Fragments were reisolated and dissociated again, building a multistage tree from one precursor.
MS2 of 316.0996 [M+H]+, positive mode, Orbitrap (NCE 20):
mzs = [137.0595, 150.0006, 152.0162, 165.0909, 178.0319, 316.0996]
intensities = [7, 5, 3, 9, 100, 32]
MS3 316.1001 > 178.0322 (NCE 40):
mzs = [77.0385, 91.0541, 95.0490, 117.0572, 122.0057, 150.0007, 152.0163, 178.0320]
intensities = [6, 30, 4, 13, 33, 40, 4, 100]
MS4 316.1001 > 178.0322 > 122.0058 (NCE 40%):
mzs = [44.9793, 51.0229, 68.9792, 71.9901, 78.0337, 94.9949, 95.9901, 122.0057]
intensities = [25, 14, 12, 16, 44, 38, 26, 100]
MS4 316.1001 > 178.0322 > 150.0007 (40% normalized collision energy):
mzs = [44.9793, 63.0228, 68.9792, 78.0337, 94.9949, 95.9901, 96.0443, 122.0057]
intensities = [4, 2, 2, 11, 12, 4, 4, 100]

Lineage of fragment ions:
C17H18NO3S+ -(C8H10O2)-> C9H8NOS+ -(C3H4O)-> C6H4NS+
C17H18NO3S+ -(C8H10O2)-> C9H8NOS+ -(C2H4)-> C7H4NOS+
1. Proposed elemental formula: C17H17NO3S
2. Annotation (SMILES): CCOc1ccc(OCCSc2nc3ccccc3o2)cc1
